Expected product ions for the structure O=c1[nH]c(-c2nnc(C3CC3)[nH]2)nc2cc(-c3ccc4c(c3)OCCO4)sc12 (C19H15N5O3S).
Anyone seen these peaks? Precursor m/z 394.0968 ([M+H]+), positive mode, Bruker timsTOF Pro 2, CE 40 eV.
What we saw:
260.038 (63), 285.033 (28), 310.065 (58), 312.044 (21), 338.071 (928), 351.090 (49), 394.098 (999)
Ion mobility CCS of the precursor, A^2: 199.2
